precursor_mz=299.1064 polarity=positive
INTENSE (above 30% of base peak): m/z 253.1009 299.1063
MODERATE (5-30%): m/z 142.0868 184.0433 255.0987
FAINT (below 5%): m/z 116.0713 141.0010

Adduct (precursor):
[M+H]+
Possible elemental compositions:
C21H14O2 (-0.9 ppm), C13H18N2O4S (+1.3 ppm), C13H18F4OS (-7.8 ppm); 46 CHNOPSFCl formulas within 10 ppm
Neutral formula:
C13H18N2O4S
What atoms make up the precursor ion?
C13H19N2O4S+
Main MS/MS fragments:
253.1009 C12H17N2O2S+, 184.0433 C8H10NO2S+, 142.0868 C7H12NO2+
What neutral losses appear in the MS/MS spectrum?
CH2O2 (formic acid (or H2O + CO)) to 253.1009
Can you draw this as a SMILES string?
O=C(O)C1CCCN1CCNS(=O)(=O)c1ccccc1
MS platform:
Bruker timsTOF Pro 2
Which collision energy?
20 eV
CCS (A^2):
163.6
